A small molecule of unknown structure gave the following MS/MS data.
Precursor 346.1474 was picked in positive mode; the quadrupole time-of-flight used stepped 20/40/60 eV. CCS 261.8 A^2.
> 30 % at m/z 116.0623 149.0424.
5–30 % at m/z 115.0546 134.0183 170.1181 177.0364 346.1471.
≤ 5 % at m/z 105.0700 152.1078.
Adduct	[M+H]+
Formula	C19H23NO3S
Smiles	O=C(O)C1CCN(C(=O)C2CCSc3ccccc32)C2CCCC12
Name	1-(3,4-dihydro-2H-1-benzothiopyran-4-carbonyl)-octahydro-1H-cyclopenta[b]pyridine-4-carboxylic acid
